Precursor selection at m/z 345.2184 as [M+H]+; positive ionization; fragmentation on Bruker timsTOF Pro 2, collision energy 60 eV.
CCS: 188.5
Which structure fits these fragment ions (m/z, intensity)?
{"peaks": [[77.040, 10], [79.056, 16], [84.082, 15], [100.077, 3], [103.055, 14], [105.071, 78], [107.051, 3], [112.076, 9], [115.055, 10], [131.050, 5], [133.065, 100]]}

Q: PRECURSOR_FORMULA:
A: C20H29N2O3+
Q: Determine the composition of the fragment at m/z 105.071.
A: C8H9+
Q: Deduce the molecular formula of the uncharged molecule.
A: C20H28N2O3
Q: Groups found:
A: amide, phenol, benzene ring, piperidine
Q: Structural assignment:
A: CC(C)(C)C(=O)N1CCCC(C(=O)NC2CCc3c(O)cccc32)C1
Q: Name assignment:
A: 1-(2,2-dimethylpropanoyl)-N-(4-hydroxy-2,3-dihydro-1H-inden-1-yl)piperidine-3-carboxamide
